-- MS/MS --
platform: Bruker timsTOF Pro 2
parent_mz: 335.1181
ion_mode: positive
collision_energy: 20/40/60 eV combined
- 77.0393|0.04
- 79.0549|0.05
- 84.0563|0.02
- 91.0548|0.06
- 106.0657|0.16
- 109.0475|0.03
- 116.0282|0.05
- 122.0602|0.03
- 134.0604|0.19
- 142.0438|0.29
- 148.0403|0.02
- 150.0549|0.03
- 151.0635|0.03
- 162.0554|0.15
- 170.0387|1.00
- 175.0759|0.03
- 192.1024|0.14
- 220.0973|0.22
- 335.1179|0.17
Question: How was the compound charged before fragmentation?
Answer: [M+H]+
Question: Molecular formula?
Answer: C15H18N4O3S
Question: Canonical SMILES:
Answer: CC(Sc1nncn1C)C(=O)Nc1ccc2c(c1)OCCCO2
